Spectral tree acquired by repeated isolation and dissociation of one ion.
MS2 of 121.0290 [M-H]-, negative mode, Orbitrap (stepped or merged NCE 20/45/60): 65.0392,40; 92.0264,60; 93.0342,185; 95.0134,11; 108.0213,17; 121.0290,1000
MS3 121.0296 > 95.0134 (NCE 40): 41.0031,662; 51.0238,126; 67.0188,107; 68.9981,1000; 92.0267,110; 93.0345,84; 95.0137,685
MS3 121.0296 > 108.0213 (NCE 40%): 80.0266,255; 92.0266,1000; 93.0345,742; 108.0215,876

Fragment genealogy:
C7H5O2- -(C2H2)-> C5H3O2-
C7H5O2- -(CH)-> C6H4O2-
1. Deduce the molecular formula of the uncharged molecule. C7H6O2
2. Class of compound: Organic oxygen compounds > Organooxygen compounds > Carbonyl compounds
3. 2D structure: O=Cc1cccc(O)c1
4. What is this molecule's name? 3-hydroxybenzaldehyde
